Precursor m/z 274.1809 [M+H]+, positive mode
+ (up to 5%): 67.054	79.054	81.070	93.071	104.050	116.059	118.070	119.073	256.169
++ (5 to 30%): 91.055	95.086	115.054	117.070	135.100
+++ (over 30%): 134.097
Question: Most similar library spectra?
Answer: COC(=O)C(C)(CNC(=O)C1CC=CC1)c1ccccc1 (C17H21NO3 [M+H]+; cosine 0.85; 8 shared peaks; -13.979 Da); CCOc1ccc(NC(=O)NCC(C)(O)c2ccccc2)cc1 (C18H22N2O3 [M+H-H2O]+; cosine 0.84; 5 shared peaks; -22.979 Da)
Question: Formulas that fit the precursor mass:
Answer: C10H23N7S (+0.2 ppm), C14H24FNO3 (-1.5 ppm), C17H23NO2 (+2.7 ppm), C12H24ClN5 (+5.9 ppm), C12H23F4NO (+7.5 ppm); 8 CHNOPSFCl formulas within 10 ppm
Question: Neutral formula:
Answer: C17H23NO2
Question: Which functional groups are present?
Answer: amide; alcohol; benzene ring
Question: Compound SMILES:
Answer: O=C(CC1(O)CCCCC1)NC1(c2ccccc2)CC1
Question: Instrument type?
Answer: Bruker timsTOF Pro 2
Question: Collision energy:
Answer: 20/40/60 eV combined
Question: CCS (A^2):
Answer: 239.4
